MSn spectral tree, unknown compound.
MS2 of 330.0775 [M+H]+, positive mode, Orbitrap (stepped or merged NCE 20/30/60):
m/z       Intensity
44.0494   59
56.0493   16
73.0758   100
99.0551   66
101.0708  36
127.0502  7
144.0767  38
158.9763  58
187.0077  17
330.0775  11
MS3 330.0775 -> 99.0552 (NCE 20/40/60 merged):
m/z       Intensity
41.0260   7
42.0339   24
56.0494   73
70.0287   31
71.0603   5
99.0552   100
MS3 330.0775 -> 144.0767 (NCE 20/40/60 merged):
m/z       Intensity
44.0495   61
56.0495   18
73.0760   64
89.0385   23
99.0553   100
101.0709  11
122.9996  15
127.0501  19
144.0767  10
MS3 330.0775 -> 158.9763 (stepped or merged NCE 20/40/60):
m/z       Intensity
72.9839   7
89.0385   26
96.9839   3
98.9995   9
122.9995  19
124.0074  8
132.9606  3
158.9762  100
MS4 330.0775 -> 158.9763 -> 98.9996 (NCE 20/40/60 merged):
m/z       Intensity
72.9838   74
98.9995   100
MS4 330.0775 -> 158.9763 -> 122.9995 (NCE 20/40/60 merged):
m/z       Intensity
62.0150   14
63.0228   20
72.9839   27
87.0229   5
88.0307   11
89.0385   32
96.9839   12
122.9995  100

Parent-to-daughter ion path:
C14H18Cl2N3O2+ -(C10H11Cl2NO)-> C4H7N2O+
C14H18Cl2N3O2+ -(C9H8Cl2)-> C5H10N3O2+
C14H18Cl2N3O2+ -(C7H13N3O2)-> C7H5Cl2+ -(C2HCl)-> C5H4Cl+
C14H18Cl2N3O2+ -(C7H13N3O2)-> C7H5Cl2+ -(ClH)-> C7H4Cl+
Question: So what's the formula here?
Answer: C14H17Cl2N3O2
Question: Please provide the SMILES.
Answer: C(=O)(NC(C)Cc1ccc(Cl)cc1Cl)N1CCNC(=O)C1
